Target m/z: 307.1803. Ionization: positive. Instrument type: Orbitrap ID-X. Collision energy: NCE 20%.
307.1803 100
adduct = [M+H]+
formula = C20H22N2O
